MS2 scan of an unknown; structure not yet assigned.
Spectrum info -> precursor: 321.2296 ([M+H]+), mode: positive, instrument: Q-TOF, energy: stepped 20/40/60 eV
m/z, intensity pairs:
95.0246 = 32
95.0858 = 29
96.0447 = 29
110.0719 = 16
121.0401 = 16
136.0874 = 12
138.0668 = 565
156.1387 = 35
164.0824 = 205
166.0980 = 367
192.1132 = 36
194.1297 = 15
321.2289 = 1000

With [M+H]+ as the ion type, we get M = 321.2296 - 1.0073 = 320.2223.
12 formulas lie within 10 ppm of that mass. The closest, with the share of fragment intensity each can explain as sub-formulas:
C10H28N10S +1.3 ppm, 94%
C15H33N2O3P -1.7 ppm, 94%
C16H33ClN2O2 -2.3 ppm, 91%
C17H28N4O2 +3.4 ppm, 100%
C12H29ClN8 +6.1 ppm, 96%
We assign C17H28N4O2, which fits the MS/MS peaks best (+3.4 ppm; RDBE = 6).
Going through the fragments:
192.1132 C10H14N3O+, loss of C7H15NO
166.0980 C8H12N3O+, loss of C9H17NO
164.0824 C8H10N3O+, loss of C9H19NO
156.1387 C9H18NO+, loss of C8H11N3O
138.0668 C6H8N3O+, loss of C11H21NO
95.0246 C4H3N2O+, loss of C13H26N2O
Which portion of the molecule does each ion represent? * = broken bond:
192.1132 *CCN(CC*)c1nccc(OCC)n1
138.0668 *N(*)c1nccc(OCC)n1
95.0246 *Oc1ccnc(*)n1
So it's C1CC(C)(C)OC1CN1CCN(c2nccc(OCC)n2)CC1, which fits C17H28N4O2.
